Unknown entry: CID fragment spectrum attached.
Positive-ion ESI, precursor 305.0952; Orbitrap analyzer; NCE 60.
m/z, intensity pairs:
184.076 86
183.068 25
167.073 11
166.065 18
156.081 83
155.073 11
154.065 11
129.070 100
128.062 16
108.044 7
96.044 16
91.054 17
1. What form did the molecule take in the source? [M+H]+
2. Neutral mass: 304.0882
3. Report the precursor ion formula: C15H17N2O3S+
4. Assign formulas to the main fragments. 184.076 C12H10NO+, 183.068 C12H9NO+, 166.065 C12H8N+, 156.081 C11H10N+, 96.044 C5H6NO+
5. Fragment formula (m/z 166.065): C12H8N+
6. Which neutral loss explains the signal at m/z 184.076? C3H7NO2S
7. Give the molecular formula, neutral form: C15H16N2O3S
8. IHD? 9
9. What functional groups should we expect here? sulfonamide, benzene ring, pyridine
10. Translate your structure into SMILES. O=S(=O)(NCc1cccnc1Oc1ccccc1)C1CC1
11. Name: N-[(2-PHENOXYPYRIDIN-3-YL)METHYL]CYCLOPROPANESULFONAMIDE
